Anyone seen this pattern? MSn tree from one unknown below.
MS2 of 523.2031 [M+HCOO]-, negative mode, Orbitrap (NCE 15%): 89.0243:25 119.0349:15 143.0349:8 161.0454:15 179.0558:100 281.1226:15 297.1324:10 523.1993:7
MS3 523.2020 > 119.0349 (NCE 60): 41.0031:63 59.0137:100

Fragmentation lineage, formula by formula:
C22H35O14- -(C18H28O10)-> C4H7O4-
1. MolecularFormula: C21H34O12
2. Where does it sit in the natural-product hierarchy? Terpenoids; Monoterpenoids; Iridoids monoterpenoids
3. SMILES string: C(O)C1(O)C(O)CC2C(COC3OC(CO)C(O)C(O)C3O)=COC(OC(=O)CC(C)C)C21
4. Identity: Kanokoside B
